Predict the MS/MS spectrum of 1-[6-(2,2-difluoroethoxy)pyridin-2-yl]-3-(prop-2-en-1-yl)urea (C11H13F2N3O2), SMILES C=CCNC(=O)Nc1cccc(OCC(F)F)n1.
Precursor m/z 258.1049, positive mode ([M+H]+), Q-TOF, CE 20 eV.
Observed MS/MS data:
110.048/5 "C5H6N2O+", 175.068/100 "C7H9F2N2O+", 201.048/66 "C8H7F2N2O2+", 215.099/3, 241.079/2 "C11H11F2N2O2+", 258.105/50 "C11H14F2N3O2+"
Ion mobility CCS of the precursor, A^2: 154.9
